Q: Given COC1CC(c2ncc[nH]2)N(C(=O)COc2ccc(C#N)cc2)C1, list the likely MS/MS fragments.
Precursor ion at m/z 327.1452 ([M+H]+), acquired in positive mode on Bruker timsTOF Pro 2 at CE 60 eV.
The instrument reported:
High, over 30%: 102.034 119.061
Mid, 5 to 30%: 77.039 78.034 84.045 95.061 104.050 116.050 130.041 132.045
Low, up to 5%: 68.050 69.045 82.053 107.061 123.056 134.073
CCS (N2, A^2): 176.2
